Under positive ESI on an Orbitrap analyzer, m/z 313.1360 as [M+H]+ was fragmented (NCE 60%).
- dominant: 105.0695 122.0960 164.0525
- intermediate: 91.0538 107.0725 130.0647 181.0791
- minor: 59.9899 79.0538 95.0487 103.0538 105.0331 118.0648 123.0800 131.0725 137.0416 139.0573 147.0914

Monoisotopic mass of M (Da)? 312.1296. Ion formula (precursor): C18H21N2OS+. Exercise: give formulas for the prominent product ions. 164.0525 C9H10NS+; 122.0960 C8H12N+; 105.0695 C8H9+. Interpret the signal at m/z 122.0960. C8H12N+. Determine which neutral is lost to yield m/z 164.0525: C9H11NO. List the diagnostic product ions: 91.0538 = benzyl/tropylium. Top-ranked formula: C18H20N2OS. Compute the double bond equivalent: 10. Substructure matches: aniline nitrogen; benzene ring. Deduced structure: Cc1cccc(NC(S)=NC(=O)CCc2ccccc2)c1C.
